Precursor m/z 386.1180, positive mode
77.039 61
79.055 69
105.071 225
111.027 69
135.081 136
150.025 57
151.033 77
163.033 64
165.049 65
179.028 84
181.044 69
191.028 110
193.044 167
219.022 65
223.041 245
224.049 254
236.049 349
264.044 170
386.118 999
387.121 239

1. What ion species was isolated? [M+H]+
2. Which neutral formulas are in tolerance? C20H15N7S (-0.6 ppm), C19H19N3O4S (+2.8 ppm), C13H20N7O3PS (+5.5 ppm), C15H12F5N7 (+8.5 ppm); 132 CHNOPSFCl formulas within 10 ppm
3. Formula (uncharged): C19H19N3O4S
4. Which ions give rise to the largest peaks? 236.049 C10H10N3O2S+, 224.049 C9H10N3O2S+, 193.044 C9H9N2OS+, 135.081 C9H11O+, 105.071 C8H9+
5. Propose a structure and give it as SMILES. c1(C)ccc(OCC(=O)Nc2nc(-c3cc(C(N)=O)oc3C)cs2)cc1C
6. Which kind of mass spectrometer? Bruker timsTOF Pro 2
7. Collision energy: stepped 20/40/60 eV
8. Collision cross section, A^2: 203.6
